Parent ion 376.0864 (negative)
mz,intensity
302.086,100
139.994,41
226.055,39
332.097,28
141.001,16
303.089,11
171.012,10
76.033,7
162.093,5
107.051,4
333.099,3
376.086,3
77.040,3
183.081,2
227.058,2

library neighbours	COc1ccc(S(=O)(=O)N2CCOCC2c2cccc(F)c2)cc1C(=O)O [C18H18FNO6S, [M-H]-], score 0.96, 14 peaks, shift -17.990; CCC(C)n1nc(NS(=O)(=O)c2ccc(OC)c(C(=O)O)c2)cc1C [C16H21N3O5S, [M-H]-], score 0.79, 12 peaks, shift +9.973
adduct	[M-H]-
formula	C18H19NO6S
fragments	332.097 C17H18NO4S-, 302.086 C16H16NO3S-, 226.055 C10H12NO3S-, 171.012 C7H7O3S-, 162.093 C10H12NO-, 141.001 C6H5O2S-, 139.994 C6H4O2S-, 76.033 C6H4-
rdbe	10
groups	carboxylic acid; methoxy; sulfonamide; benzene ring; morpholine
smiles	COc1ccc(S(=O)(=O)N2CCOCC2c2ccccc2)cc1C(=O)O
instrument	Bruker timsTOF Pro 2
collision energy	20/40/60 eV combined
ccs	185.3
